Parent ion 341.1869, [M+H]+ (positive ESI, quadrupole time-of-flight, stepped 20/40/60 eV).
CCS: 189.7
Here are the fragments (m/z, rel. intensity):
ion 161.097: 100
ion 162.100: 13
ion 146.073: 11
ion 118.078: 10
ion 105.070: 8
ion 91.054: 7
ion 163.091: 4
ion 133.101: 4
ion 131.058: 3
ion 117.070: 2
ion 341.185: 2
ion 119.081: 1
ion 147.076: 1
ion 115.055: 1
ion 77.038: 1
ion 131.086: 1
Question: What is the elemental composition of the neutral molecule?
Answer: C20H24N2O3
Question: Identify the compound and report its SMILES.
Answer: COCC(=O)Nc1ccccc1NC(=O)c1ccc(C(C)(C)C)cc1
Question: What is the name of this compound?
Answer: 4-tert-butyl-N-[2-(2-methoxyacetamido)phenyl]benzamide
